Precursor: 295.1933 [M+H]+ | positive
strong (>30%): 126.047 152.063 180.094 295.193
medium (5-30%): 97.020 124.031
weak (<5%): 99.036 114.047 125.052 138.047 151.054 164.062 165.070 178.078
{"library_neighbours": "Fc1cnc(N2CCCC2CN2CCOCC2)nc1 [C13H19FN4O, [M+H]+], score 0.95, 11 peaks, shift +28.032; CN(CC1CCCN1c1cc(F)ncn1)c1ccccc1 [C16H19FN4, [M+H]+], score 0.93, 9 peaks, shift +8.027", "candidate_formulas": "C15H23FN4O (+1.5 ppm), C18H22N4 (+5.4 ppm), C16H32Cl2 (-7.1 ppm); 15 CHNOPSFCl formulas within 10 ppm", "formula": "C15H23FN4O", "rdbe": "6", "smiles": "CC1CN(CC2CCCN2c2ncc(F)cn2)CC(C)O1", "instrument": "Bruker timsTOF Pro 2", "collision_energy": "stepped 20/40/60 eV", "ccs": "166.1"}
